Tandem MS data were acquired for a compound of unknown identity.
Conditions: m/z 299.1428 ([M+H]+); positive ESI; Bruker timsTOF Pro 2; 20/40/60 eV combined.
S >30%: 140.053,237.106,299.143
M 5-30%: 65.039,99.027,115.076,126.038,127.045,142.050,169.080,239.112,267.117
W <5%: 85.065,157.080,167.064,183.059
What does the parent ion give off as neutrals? CH4O (methanol) to 267.117
Elemental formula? C14H22N2O3S
Structural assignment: COC1(C(=O)NCCc2sc(C)nc2C)CCOCC1
